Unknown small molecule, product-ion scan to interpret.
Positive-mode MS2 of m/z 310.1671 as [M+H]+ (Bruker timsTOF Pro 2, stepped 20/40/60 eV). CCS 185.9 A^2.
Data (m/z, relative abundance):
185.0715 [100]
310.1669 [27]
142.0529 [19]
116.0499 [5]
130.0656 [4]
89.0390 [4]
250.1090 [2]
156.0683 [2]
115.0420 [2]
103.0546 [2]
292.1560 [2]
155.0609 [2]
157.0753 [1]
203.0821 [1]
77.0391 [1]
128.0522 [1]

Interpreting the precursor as [M+H]+ gives M = 310.1671 - 1.0073, i.e. 309.1598 Da.
Even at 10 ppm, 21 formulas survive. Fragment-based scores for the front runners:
C9H21ClFN9 +1.9 ppm, 70%
C17H19N5O +2.8 ppm, 98%
C13H27NO5S -3.8 ppm, 68%
C9H23N7O3S +4.9 ppm, 74%
Consensus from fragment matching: C17H19N5O (+2.8 ppm error, RDBE 11).
Sub-formulas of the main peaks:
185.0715 C11H9N2O+, loss of C6H11N3
142.0529 C9H6N2+, loss of C8H14N3O
Pieces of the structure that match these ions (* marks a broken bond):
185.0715 *C(=O)c1cc(C)n(-c2ccccc2)n1
142.0529 *c1cc(*)n(-c2ccccc2)n1
The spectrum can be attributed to 5-methyl-1-phenyl-N-(1-propyl-1H-pyrazol-4-yl)-1H-pyrazole-3-carboxamide, C17H19N5O, c1(-n2nc(C(=O)Nc3cnn(CCC)c3)cc2C)ccccc1.
